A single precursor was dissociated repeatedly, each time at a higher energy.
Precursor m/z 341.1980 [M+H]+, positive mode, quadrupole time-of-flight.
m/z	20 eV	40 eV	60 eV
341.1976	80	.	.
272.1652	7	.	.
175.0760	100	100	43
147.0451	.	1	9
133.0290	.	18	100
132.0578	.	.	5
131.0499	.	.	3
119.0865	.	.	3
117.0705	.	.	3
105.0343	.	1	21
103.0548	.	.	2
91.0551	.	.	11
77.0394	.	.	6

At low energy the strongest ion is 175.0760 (C11H11O2+), but at high energy 133.0290 (C8H5O2+) outgrows it.
Fragment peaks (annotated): 175.0760 C11H11O2+; 133.0290 C8H5O2+; 105.0343 C7H5O+; 91.0551 C7H7+
Which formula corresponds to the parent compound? C19H24N4O2
Structure, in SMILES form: CC1(C)COc2c(C(=O)N3CCCC(Cn4cncn4)C3)cccc21
